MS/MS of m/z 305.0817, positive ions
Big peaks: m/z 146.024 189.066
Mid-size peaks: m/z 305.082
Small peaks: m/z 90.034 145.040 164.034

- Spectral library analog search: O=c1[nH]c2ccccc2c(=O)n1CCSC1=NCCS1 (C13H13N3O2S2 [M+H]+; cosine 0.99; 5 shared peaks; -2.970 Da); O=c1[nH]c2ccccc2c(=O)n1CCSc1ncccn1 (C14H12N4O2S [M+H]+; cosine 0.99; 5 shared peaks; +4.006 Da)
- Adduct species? [M+H]+
- Possible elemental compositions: C12H12N6O2S (+0.6 ppm), C20H8N4 (-1.6 ppm), C7H15F3N6S2 (-2.5 ppm), C10H14FN4O4P (+2.5 ppm); 35 CHNOPSFCl formulas within 5 ppm
- Which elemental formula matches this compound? C12H12N6O2S
- What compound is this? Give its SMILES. Cn1nnnc1SCCn1c(=O)[nH]c2ccccc2c1=O
- Instrument: Orbitrap ID-X
- CE: stepped or merged NCE 15/20/60
